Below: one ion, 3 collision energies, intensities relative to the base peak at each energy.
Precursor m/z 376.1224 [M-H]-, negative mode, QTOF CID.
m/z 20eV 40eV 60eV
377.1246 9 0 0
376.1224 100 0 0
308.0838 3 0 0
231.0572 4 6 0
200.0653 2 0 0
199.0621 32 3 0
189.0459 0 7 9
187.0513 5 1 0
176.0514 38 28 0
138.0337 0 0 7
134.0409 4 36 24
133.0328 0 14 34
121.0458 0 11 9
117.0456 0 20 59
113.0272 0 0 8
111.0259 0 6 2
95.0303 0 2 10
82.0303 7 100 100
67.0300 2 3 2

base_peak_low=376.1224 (C20H15FN5O2-); base_peak_high=82.0303 (C4H4NO-)
Question: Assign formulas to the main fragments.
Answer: 199.0621 C10H7N4O-, 176.0514 C10H7FNO-, 134.0409 C8H5FN-, 133.0328 C8H4FN-, 117.0456 C7H5N2-, 82.0303 C4H4NO-
Question: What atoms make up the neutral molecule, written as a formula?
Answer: C20H16FN5O2
Question: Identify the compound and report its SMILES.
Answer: Cc1onc(-c2ccc(F)cc2)c1C(=O)NCc1cccnc1-n1cccn1
Question: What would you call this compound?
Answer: 3-(4-fluorophenyl)-5-methyl-N-{[2-(1H-pyrazol-1-yl)pyridin-3-yl]methyl}-1,2-oxazole-4-carboxamide
